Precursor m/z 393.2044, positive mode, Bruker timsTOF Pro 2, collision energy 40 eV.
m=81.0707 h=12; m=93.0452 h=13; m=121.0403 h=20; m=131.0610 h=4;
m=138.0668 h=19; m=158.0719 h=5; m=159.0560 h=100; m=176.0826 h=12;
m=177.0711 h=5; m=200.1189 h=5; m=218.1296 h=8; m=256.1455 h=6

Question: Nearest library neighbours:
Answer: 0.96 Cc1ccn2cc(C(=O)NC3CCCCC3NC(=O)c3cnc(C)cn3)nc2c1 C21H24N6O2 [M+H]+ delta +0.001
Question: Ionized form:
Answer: [M+H]+
Question: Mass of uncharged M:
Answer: 392.1961
Question: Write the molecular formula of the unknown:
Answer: C21H24N6O2
Question: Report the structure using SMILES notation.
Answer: Cc1ccc2nc(C(=O)NC3CCCCC3NC(=O)c3cnc(C)cn3)cn2c1
